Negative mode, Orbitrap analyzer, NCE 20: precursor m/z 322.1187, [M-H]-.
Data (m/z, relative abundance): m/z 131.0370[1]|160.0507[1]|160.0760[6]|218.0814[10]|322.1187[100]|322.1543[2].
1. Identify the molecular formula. C18H17N3O3
2. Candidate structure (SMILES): CCOc1ccc(CC(=O)Nc2cc(-c3cccnc3)no2)cc1
3. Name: 2-(4-ETHOXYPHENYL)-N-[3-(PYRIDIN-3-YL)-1,2-OXAZOL-5-YL]ACETAMIDE
